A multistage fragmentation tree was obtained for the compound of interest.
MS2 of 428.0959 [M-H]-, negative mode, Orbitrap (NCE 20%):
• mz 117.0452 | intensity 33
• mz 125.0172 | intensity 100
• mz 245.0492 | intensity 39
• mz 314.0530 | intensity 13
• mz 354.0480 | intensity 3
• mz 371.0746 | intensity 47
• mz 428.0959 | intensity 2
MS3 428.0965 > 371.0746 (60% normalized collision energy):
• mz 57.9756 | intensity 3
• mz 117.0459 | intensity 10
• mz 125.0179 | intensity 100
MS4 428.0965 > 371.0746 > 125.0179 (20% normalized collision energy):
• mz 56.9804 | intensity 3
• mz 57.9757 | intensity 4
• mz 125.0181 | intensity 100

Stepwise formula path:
C18H18N7O2S2- -(C2H3NO)-> C16H15N6OS2- -(C11H10N4OS)-> C5H5N2S-
- Give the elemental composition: C18H19N7O2S2
- Proposed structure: CNC(=O)NC(=O)CSc1nnc(CSc2ccc(C)nn2)n1-c1ccccc1
